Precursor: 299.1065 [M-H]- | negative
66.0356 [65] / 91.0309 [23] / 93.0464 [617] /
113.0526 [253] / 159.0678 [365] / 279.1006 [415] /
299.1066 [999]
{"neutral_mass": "300.1135", "formula": "C14H13FN6O", "fragments": "279.1006 C14H11N6O-; 159.0678 C8H7N4-; 113.0526 C5H6FN2-", "groups": "amide; benzene ring; pyrazole", "smiles": "O=C(Nc1ccc(-n2nccn2)cc1)c1cnn(CCF)c1", "instrument": "Bruker timsTOF Pro 2", "collision_energy": "stepped 20/40/60 eV", "ccs": "174.7"}
